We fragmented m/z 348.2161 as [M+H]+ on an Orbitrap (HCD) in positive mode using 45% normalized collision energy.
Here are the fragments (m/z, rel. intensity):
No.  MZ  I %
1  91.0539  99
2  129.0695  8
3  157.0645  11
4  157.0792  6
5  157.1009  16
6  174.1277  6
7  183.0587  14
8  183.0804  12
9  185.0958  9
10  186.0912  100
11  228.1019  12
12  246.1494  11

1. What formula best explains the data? C20H29NO4
2. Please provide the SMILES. CCOC(=O)C1(Cc2ccccc2)CCCN(C(=O)OC(C)(C)C)C1
